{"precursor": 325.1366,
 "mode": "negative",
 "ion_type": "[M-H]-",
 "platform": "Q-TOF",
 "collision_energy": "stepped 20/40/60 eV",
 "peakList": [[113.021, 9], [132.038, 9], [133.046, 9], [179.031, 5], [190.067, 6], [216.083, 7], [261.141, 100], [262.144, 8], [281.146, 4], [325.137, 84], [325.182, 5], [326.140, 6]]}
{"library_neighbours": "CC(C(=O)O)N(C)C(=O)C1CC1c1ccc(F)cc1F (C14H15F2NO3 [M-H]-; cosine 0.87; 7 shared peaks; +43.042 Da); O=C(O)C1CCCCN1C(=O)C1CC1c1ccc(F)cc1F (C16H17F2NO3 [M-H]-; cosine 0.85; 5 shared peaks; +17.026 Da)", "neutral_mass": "326.1442", "formula": "C16H20F2N2O3", "smiles": "CN(C)CCN(CC(=O)O)C(=O)C1CC1c1cccc(F)c1F"}
